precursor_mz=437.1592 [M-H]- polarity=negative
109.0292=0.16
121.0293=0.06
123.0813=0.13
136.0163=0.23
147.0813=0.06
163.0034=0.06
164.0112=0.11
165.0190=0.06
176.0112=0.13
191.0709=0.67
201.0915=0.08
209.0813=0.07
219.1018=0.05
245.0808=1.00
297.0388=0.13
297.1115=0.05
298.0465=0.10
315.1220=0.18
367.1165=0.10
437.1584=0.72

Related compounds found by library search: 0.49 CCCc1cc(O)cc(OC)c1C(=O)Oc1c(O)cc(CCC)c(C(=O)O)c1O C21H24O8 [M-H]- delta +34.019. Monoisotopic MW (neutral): 438.1679. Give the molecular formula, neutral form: C25H26O7. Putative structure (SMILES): C=C(C)C(O)Cc1c(O)cc(O)c2c(=O)c(CC=C(C)C)c(-c3ccc(O)cc3O)oc12. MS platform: Orbitrap ID-X. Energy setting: merged NCE 20/30/60.
